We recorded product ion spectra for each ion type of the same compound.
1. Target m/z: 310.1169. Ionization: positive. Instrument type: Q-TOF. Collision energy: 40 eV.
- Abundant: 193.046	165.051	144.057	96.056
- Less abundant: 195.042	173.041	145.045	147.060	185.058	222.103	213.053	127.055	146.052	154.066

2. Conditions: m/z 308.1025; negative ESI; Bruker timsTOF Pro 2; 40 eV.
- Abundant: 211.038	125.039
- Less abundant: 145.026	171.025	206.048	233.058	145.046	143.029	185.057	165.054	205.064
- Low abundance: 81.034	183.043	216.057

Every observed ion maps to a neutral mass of 309.1096 from 310.1169 as [M+H]+, 309.1098 from 308.1025 as [M-H]-.
- What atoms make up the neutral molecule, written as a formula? C15H14F3N3O
- Which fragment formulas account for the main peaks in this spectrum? from the [M+H]+ precursor, 195.042 C11H6F3+, 193.046 C11H7F2O+, 173.041 C11H6FO+, 165.051 C10H7F2+, 96.056 C4H6N3+
- Proposed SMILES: Cn1cc(NC(=O)C2CC2c2ccccc2C(F)(F)F)cn1
- Compound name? N-(1-methyl-1H-pyrazol-4-yl)-2-[2-(trifluoromethyl)phenyl]cyclopropane-1-carboxamide
